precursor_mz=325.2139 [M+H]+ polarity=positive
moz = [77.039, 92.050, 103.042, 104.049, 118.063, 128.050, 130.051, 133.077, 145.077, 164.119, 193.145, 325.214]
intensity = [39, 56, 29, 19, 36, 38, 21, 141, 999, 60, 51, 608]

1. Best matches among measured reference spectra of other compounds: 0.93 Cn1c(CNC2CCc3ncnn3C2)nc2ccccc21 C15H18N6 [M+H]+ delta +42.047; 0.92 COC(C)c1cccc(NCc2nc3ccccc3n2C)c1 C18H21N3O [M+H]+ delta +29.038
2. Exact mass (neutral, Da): 324.2062
3. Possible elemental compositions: C15H33O5P (+0.2 ppm), C18H24N6 (+1.2 ppm), C14H30ClFN4O (-8.0 ppm), C11H29N6O3P (+8.5 ppm), C18H29FN2S (+9.5 ppm); 23 CHNOPSFCl formulas within 10 ppm
4. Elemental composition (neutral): C18H24N6
5. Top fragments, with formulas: 193.145 C10H17N4+, 164.119 C9H14N3+, 145.077 C9H9N2+, 133.077 C8H9N2+, 128.050 C9H6N+, 77.039 C6H5+
6. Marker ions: 77.039 = phenyl
7. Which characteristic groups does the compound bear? secondary amine, benzene ring, imidazole
8. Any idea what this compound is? N-[(1-methyl-1H-1,3-benzodiazol-2-yl)methyl]-2-(propan-2-yl)-5H,6H,7H,8H-[1,2,4]triazolo[1,5-a]pyridin-6-amine
9. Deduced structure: CC(C)c1nc2n(n1)CC(NCc1nc3ccccc3n1C)CC2
10. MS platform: Bruker timsTOF Pro 2
11. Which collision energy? 20/40/60 eV combined
12. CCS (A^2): 177.0
